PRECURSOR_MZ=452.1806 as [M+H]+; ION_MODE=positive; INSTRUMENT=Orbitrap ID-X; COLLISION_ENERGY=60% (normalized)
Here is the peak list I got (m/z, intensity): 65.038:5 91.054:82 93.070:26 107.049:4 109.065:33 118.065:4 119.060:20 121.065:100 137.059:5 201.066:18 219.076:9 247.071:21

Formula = C24H25N3O6
Smiles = CCOC(=O)c1nn(-c2ccc(C)cc2)c(=O)cc1OCC(=O)NCc1ccccc1OC
